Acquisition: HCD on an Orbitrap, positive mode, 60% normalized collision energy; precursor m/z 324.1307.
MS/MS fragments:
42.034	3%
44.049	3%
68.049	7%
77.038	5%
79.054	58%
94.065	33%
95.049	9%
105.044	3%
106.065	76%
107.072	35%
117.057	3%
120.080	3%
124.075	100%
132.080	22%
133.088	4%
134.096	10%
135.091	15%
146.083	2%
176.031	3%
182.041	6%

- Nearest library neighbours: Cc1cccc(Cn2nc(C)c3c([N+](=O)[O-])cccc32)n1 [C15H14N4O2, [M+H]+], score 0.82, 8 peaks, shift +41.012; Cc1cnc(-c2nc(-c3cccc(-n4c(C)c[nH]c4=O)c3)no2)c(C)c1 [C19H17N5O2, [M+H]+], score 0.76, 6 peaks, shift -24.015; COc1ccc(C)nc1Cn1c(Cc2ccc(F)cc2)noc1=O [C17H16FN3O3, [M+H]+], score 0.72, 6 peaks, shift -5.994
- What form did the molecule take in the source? [M+H]+
- Neutral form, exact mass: 323.1245
- Possible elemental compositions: C19H15F2N3 (+0.1 ppm), C8H20F3N5O3S (-1.5 ppm), C15H27Cl2NS (-2.2 ppm), C16H16F3N3O (-3.5 ppm), C8H18ClF4N7 (-4.4 ppm); 21 CHNOPSFCl formulas within 5 ppm
- What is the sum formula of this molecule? C16H16F3N3O
- Precursor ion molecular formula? C16H17F3N3O+
- Key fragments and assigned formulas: 182.041 C9H6F2NO+, 135.091 C8H11N2+, 134.096 C9H12N+, 132.080 C9H10N+, 107.072 C7H9N+, 106.065 C7H8N+, 94.065 C6H8N+, 68.049 C4H6N+
- Which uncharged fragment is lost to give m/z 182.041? C7H11FN2
- Groups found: tertiary amine, pyridine, trifluoromethyl
- Compound: 4-({1-[(6-methylpyridin-2-yl)methyl]azetidin-3-yl}oxy)-2-(trifluoromethyl)pyridine
- Structure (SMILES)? Cc1cccc(CN2CC(Oc3ccnc(C(F)(F)F)c3)C2)n1
